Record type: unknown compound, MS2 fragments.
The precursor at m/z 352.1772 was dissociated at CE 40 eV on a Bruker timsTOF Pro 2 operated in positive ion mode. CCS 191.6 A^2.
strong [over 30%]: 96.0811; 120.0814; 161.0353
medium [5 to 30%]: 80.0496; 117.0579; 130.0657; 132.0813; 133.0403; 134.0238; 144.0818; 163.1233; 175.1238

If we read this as [M+H]+, the neutral should be 352.1772 - 1.0073 = 351.1699 Da.
Mass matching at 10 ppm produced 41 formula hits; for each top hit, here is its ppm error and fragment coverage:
C19H21N5O2 +1.1 ppm, 100%
C16H22FN5O3 -2.1 ppm, 100%
C17H26N3O3P -3.6 ppm, 100%
C18H26ClN3O2 -4.1 ppm, 100%
Result: C19H21N5O2 (+1.1 ppm, RDBE 12). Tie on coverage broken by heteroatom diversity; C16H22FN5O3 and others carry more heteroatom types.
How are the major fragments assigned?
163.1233 C10H15N2+, loss of C9H7N3O2
161.0353 C8H5N2O2+, loss of C11H17N3
144.0818 C10H10N+, loss of C9H12N4O2
132.0813 C9H10N+, loss of C10H12N4O2
120.0814 C8H10N+, loss of C11H12N4O2
96.0811 C6H10N+, loss of C13H12N4O2
80.0496 C5H6N+, loss of C14H16N4O2
Correct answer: Cc1noc2ncc(C(=O)NCC3CCN(C)C3c3cccnc3)cc12 with formula C19H21N5O2
Similar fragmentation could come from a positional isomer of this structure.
